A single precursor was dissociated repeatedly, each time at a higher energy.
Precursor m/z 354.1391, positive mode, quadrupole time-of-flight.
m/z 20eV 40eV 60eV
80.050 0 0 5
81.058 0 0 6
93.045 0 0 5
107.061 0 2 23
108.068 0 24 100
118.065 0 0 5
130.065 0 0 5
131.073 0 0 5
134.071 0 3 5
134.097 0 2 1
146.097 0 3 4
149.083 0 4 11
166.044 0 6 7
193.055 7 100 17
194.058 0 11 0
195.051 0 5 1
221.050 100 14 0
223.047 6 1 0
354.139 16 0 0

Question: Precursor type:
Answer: [M+H]+
Question: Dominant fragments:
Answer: 221.050 C9H9N4OS+, 193.055 C8H9N4S+, 149.083 C7H9N4+
Question: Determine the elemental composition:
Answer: C18H19N5OS
Question: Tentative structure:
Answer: Cc1cc(C)n2c(SCC(=O)N3c4ccccc4CC3C)nnc2n1
